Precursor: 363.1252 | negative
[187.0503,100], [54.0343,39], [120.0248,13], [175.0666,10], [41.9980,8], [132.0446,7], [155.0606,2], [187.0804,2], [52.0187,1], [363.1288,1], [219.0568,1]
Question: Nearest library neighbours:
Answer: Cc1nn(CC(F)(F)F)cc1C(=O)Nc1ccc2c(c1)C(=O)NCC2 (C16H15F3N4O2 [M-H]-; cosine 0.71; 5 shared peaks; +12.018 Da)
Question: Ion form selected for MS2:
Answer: [M-H]-
Question: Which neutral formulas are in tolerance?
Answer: C11H23ClF2N4O5 (-0.1 ppm), C20H17FN4O2 (-3.0 ppm), C11H24F3N4O2PS (+4.1 ppm); 55 CHNOPSFCl formulas within 5 ppm
Question: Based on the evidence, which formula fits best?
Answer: C20H17FN4O2
Question: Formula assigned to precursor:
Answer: C20H16FN4O2-
Question: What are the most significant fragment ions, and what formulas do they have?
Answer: 187.0503 C10H7N2O2-; 175.0666 C10H8FN2-; 54.0343 C3H4N-
Question: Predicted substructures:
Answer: amide; lactam; benzene ring; pyrazole; aryl fluoride
Question: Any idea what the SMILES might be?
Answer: Cn1nc(-c2ccc(F)cc2)cc1C(=O)Nc1ccc2c(c1)C(=O)NCC2
Question: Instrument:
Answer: Orbitrap ID-X
Question: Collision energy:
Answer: NCE 45
